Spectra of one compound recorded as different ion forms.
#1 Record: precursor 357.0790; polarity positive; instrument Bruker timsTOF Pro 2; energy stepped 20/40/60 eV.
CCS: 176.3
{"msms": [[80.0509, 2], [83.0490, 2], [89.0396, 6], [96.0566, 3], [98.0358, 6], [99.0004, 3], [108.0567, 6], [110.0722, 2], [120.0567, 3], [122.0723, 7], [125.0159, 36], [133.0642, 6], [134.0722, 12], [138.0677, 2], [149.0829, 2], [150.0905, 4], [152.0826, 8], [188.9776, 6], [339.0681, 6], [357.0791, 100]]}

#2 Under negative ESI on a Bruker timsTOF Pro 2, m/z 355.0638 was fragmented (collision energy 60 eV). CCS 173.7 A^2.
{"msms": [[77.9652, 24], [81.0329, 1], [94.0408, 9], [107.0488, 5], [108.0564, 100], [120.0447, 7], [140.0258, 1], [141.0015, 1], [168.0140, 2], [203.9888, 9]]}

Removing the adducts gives 356.0717 from 357.0790 as [M+H]+; 356.0711 from 355.0638 as [M-H]-.
FORMULA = C14H17ClN4O3S
FRAGMENTS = from the [M-H]- precursor, 203.9888 C7H7ClNO2S-, 108.0564 C5H6N3-, 94.0408 C4H4N3-, 77.9652 NO2S-
SMILES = Cc1cccc(Cl)c1S(=O)(=O)NCC1CCC(c2ncn[nH]2)O1
NAME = 2-chloro-6-methyl-N-{[(2R,5S)-5-(1H-1,2,4-triazol-5-yl)oxolan-2-yl]methyl}benzene-1-sulfonamide
